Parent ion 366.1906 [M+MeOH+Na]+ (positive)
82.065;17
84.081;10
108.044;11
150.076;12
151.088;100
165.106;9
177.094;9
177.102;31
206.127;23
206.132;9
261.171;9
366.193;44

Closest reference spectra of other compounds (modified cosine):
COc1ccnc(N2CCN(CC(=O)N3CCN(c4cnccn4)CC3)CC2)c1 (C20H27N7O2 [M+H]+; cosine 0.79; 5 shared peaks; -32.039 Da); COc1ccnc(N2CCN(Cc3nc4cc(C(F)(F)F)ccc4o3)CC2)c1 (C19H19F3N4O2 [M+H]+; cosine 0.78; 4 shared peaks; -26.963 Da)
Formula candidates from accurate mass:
C17H21N5O (+1.8 ppm), C16H26ClN3O (-4.1 ppm), C13H27ClFN3O2 (-7.8 ppm); 21 CHNOPSFCl formulas within 10 ppm
Molecular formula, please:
C17H21N5O
Major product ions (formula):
177.102 C10H13N2O+; 151.088 C8H11N2O+; 108.044 C6H6NO+; 84.081 C5H10N+; 82.065 C5H8N+
Key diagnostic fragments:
84.081 = tetrahydropyridinium (piperidine type)
Structure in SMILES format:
Nc1nccc(C2CCCN(C(=O)c3cc[nH]c3C3CC3)C2)n1
What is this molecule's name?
4-[1-(2-cyclopropyl-1H-pyrrole-3-carbonyl)piperidin-3-yl]pyrimidin-2-amine
MS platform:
Bruker timsTOF Pro 2
CE:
stepped 20/40/60 eV
CCS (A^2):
189.1
